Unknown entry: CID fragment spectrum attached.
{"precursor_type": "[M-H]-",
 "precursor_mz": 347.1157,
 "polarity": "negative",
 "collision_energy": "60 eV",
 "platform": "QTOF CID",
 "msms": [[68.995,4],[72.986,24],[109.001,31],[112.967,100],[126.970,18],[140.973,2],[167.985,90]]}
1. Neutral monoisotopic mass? 348.1232
2. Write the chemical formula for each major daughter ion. 167.985 C3HF3N3S-, 68.995 CF3-
3. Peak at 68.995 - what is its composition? CF3-
4. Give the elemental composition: C14H19F3N4OS
5. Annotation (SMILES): O=C(Nc1nnc(C(F)(F)F)s1)NC1CCC2CCCCC2C1
